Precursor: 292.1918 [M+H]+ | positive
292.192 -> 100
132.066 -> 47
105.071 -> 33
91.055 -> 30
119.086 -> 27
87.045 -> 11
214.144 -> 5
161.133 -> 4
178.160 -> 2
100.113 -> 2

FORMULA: C17H25NO3
FRAGMENTS: 132.066 C5H10NO3+; 119.086 C9H11+; 87.045 C4H7O2+
SMILES: O1CCOC(C(=O)NCC(CC)(CC)c2ccccc2)C1
INSTRUMENT: Bruker timsTOF Pro 2
COLLISION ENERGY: 20 eV
CCS: 167.9
